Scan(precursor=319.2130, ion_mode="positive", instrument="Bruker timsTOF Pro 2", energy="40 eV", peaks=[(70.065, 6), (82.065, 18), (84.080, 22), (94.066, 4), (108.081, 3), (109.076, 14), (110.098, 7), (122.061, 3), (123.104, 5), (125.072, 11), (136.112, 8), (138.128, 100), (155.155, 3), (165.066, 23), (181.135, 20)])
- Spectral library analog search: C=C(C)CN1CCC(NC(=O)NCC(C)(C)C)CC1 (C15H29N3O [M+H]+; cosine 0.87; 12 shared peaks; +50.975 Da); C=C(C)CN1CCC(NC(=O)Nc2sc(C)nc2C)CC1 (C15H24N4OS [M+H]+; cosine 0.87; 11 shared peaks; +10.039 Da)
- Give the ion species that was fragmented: [M+H]+
- Elemental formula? C17H26N4O2
- Any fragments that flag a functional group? 84.080 = tetrahydropyridinium (piperidine type)
- Known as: 3-[(2-methoxypyridin-4-yl)methyl]-1-[1-(2-methylprop-2-en-1-yl)piperidin-4-yl]urea
- Suggested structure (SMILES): C=C(C)CN1CCC(NC(=O)NCc2ccnc(OC)c2)CC1
